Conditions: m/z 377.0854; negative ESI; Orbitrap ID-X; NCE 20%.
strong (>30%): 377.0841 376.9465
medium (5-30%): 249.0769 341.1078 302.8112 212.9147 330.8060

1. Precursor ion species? [M+Cl]-
2. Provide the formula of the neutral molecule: C12H22O11
3. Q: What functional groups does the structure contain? alcohol; glycoside
4. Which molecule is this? trehalose
5. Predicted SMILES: OCC1OC(OC2OC(CO)C(O)C(O)C2O)C(O)C(O)C1O
6. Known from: Caenorhabditis elegans, Streptomyces coelicolor and 5 more
